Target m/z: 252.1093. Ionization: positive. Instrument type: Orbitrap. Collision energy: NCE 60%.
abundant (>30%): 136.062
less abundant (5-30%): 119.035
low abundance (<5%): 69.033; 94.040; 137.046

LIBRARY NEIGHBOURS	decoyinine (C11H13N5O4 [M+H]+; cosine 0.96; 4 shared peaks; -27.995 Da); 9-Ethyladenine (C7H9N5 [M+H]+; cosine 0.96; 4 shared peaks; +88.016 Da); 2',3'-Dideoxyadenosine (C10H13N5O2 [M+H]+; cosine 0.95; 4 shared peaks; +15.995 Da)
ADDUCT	[M+H]+
FORMULA	C10H13N5O3
PRECURSOR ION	C10H14N5O3+
CLASS	Nucleosides, nucleotides, and analogues > Purine nucleosides > Purine 3-deoxyribonucleosides
NP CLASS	Carbohydrates > Nucleosides > Purine nucleos(t)ides
SMILES	Nc1ncnc2c1ncn2C1OC(CO)CC1O
NAME	Cordycepin
REPORTED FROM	Cordyceps militaris, Ophiocordyceps sinensis, Aspergillus nidulans
